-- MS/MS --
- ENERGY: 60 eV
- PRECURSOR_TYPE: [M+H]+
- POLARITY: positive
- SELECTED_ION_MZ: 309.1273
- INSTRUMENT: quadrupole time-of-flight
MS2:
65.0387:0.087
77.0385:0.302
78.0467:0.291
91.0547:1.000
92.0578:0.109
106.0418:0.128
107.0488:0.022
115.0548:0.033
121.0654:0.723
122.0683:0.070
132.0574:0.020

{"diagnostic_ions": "91.0547 = benzyl/tropylium; 77.0385 = phenyl", "formula": "C15H20N2O3S", "rdbe": "7", "groups": "amide; methoxy; urea; thioether; benzene ring", "name": "3-cyclopropyl-1-(2-{[(3-methoxyphenyl)methyl]sulfanyl}propanoyl)urea", "smiles": "c1ccc(CSC(C)C(=O)NC(=O)NC2CC2)cc1OC"}
